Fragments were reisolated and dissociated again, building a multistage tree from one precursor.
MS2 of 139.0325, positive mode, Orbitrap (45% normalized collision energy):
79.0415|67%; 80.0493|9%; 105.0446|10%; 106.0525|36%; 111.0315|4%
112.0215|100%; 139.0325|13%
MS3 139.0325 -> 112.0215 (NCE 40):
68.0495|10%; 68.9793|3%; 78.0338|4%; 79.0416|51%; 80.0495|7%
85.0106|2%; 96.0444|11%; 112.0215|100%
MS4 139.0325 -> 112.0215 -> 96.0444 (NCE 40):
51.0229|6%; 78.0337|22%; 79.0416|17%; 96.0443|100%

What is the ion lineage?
C6H7N2S+ -(CHN)-> C5H6NS+
1. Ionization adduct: [M+H]+
2. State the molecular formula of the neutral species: C6H6N2S
3. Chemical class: Organoheterocyclic compounds > Pyridines and derivatives
4. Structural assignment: NC(=S)c1ccncc1
5. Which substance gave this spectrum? Thioisonicotinamide
